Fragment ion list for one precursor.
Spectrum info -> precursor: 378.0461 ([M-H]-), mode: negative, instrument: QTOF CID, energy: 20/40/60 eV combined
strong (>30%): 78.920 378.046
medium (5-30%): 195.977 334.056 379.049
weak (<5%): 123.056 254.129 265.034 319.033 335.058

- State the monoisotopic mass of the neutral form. 379.0532
- Can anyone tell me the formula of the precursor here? C16H17BrN3O3-
- Main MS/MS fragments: 334.056 C15H17BrN3O-, 195.977 C8H7BrN-, 78.920 Br-
- Fragment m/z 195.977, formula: C8H7BrN-
- Which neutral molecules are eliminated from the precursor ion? CO2 (carbon dioxide) to 334.056
- Which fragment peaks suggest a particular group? 78.920 = bromide
- what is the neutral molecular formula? C16H18BrN3O3
- How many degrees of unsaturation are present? 9
- Which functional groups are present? carboxylic acid, tertiary amine, benzene ring, piperidine, aryl bromide
- Structural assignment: Cc1noc(C2CCN(Cc3ccc(C(=O)O)cc3Br)CC2)n1
